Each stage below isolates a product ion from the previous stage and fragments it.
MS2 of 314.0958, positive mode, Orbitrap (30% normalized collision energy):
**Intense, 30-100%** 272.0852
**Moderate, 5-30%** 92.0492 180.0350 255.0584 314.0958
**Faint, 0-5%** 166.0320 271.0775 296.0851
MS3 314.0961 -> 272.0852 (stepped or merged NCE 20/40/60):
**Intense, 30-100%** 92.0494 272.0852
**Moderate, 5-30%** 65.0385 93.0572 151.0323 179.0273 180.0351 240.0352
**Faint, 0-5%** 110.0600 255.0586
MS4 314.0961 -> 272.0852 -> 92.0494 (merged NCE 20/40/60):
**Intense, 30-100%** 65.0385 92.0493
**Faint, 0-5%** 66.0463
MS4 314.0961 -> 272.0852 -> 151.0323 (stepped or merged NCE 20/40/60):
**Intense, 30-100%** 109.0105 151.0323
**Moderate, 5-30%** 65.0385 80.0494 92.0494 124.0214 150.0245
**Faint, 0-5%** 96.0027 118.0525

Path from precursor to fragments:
C16H16N3O2S+ -(C2H2O)-> C14H14N3OS+ -(C8H8N2OS)-> C6H6N+
C16H16N3O2S+ -(C2H2O)-> C14H14N3OS+ -(C7H7NO)-> C7H7N2S+
Adduct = [M+H]+
Formula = C16H15N3O2S
Smiles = COc1cccc2sc(N(Cc3cccnc3)C(C)=O)nc12
